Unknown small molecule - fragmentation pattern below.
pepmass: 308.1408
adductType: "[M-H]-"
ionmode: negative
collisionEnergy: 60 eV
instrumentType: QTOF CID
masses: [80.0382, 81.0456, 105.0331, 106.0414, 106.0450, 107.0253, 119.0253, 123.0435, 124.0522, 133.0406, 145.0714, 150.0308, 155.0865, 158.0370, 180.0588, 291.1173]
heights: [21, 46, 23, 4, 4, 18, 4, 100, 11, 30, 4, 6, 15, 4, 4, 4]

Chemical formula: C18H19N3O2
Assigned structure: NC(=O)c1cc(NC(=O)C2CC23CCCc2ccccc23)c[nH]1
